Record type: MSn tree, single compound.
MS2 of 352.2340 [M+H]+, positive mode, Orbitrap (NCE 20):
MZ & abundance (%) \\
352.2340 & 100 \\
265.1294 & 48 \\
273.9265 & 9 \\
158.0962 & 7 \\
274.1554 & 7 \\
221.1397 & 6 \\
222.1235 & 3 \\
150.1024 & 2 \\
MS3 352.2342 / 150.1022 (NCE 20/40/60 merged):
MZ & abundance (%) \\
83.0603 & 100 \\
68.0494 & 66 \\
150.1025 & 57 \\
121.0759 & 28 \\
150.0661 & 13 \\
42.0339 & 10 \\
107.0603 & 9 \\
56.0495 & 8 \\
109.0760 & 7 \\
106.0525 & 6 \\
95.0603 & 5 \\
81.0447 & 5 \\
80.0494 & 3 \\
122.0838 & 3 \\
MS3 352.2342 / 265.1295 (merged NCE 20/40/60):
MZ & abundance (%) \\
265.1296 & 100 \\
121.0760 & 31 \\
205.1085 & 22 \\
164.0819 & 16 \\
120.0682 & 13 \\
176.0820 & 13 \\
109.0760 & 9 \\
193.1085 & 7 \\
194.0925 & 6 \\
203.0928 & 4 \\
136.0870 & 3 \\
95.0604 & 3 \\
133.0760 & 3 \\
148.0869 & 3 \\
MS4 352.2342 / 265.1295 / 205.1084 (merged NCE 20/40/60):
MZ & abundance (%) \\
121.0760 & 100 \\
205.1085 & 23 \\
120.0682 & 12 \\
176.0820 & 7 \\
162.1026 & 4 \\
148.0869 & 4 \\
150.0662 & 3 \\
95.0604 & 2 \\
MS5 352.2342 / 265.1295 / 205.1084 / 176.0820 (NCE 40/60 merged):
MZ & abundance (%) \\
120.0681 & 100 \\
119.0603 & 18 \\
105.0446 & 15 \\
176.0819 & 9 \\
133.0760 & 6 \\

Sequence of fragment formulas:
C17H30N5O3+, minus C9H18N2O3 gives C8H12N3+
C17H30N5O3+, minus C5H13N gives C12H17N4O3+, minus C2H4O2 gives C10H13N4O+, minus CH3N gives C9H10N3O+
- What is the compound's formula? C17H29N5O3
- Compound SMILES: COCC(=O)NC1CN(C(=O)N(C)CC(C)C)CC1c1nccn1C
